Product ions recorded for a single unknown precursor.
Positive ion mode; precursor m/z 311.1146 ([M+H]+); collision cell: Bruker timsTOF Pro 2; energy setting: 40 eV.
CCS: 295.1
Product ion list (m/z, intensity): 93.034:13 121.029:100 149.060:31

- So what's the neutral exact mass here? 310.1066
- What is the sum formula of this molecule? C16H14N4O3
- Rings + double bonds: 12
- Which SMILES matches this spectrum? CCOc1ccc(C(=O)Oc2ccc(-n3cnnn3)cc2)cc1
